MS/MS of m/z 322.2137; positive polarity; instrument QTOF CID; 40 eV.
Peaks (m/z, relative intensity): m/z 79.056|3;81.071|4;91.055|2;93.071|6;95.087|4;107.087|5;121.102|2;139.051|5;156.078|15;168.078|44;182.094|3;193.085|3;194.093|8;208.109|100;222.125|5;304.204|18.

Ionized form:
[M+H]+
Predicted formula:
C17H27N3O3
In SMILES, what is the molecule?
COc1cc(OC)nc(N2CCCC2C2CC(C)CCC2O)n1
